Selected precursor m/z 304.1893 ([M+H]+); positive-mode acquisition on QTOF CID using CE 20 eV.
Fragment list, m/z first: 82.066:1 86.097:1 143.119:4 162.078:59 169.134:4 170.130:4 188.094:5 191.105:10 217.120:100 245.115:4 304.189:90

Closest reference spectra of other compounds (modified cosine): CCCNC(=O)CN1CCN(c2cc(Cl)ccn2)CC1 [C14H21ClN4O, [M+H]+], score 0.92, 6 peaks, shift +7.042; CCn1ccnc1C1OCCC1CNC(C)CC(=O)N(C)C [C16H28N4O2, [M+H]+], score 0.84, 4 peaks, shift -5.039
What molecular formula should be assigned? C14H21N7O
Annotate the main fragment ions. 245.115 C11H13N6O+; 217.120 C10H13N6+; 191.105 C8H11N6+; 188.094 C9H10N5+; 162.078 C7H8N5+
Report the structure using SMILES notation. CC(C)NC(=O)CN1CCN(c2nccn3cnnc23)CC1
